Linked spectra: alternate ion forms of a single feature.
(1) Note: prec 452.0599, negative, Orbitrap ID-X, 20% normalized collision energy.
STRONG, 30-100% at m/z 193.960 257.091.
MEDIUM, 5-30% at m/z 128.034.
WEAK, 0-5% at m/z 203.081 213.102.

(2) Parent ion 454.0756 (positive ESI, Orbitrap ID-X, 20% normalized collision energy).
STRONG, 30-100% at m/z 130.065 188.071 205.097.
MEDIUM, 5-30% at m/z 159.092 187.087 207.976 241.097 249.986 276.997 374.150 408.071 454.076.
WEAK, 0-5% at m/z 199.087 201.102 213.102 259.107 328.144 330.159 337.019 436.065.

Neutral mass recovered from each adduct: 453.0672 from 452.0599 as [M-H]-; 453.0683 from 454.0756 as [M+H]+.
FORMULA	C22H20BrN3O3
FRAGMENTS	from the [M+H]+ precursor, 408.071 C21H19BrN3O+; 241.097 C14H13N2O2+; 205.097 C11H13N2O2+; 188.071 C11H10NO2+; 130.065 C9H8N+
SMILES	O=C(CCn1ccc2c(Br)cccc21)NC(Cc1c[nH]c2ccccc12)C(=O)O
